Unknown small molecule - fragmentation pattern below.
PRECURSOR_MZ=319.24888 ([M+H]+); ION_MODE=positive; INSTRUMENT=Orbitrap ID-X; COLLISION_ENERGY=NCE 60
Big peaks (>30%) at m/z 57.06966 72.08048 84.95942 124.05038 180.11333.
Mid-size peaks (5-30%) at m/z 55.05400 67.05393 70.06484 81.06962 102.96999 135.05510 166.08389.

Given [M+H]+, one obtains M = 319.24888 - 1.0073 = 318.2416 Da.
Of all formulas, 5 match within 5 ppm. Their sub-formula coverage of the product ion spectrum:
C18H38S2 +0.3 ppm, 24%
C18H30N4O -1.1 ppm, 85%
C11H27FN10 +3.7 ppm, 41%
C15H31FN4O2 -4.7 ppm, 41%
The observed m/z 180.11333 matches C9H14N3O+, which is contained in C18H30N4O and absent from C11H27FN10.
Chosen: C18H30N4O. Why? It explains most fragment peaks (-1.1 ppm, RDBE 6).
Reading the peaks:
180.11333 C9H14N3O+, loss of C9H17N
124.05038 C5H6N3O+, loss of C13H25N
81.06962 C6H9+, loss of C12H22N4O
72.08048 C4H10N+, loss of C14H21N3O
70.06484 C4H8N+, loss of C14H23N3O
57.06966 C4H9+, loss of C14H22N4O; butyl cation
55.05400 C4H7+, loss of C14H24N4O
Possible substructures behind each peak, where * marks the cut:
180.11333 *C(=O)Nc1cc(C(C)(C)C)nn1C
124.05038 *C(=O)Nc1cc(*)nn1C
81.06962 *C(C)C1(*)CCC1
57.06966 *C(C)(C)C
Correct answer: CC1CCN(C(=O)Nc2cc(C(C)(C)C)nn2C)CC12CCC2 with formula C18H30N4O
This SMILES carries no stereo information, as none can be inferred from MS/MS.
